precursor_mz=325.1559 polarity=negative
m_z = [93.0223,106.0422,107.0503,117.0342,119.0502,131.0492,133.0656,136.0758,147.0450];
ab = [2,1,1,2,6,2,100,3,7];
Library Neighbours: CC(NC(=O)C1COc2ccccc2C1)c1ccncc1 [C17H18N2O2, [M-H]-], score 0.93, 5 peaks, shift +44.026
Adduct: [M-H]-
Candidate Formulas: C19H22N2O3 (+0.4 ppm), C15H26F3O2P (+2.8 ppm), C14H28F2N2S2 (-9.3 ppm); 41 CHNOPSFCl formulas within 10 ppm
Formula: C19H22N2O3
Fragments: 147.0450 C9H7O2-; 133.0656 C9H9O-; 119.0502 C8H7O-
Smiles: CCCOc1cc(CNC(=O)C2COc3ccccc3C2)ccn1
Name: N-[(2-propoxypyridin-4-yl)methyl]-3,4-dihydro-2H-1-benzopyran-3-carboxamide
Instrument: Bruker timsTOF Pro 2
Collision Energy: 40 eV
Ccs: 189.9
